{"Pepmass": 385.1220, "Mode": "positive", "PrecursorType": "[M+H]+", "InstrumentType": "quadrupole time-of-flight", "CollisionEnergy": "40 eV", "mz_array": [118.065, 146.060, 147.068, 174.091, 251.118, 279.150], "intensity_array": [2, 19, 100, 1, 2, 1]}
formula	C20H20N2O4S
fragments	147.068 C9H9NO+; 146.060 C9H8NO+
smiles	CC(=O)N1CCCc2ccc(S(=O)(=O)Nc3ccc4occ(C)c4c3)cc21
